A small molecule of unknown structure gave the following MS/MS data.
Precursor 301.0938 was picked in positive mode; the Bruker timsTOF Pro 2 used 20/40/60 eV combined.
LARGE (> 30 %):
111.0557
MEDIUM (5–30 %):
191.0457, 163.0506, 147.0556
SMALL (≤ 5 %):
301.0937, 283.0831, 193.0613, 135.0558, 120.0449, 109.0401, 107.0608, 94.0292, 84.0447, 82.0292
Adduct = [M+H]+
Formula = C14H12N4O4
Groups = amide, phenol, pyridine, furan
Smiles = O=C(CCc1nc(-c2ccoc2)no1)Nc1cnccc1O
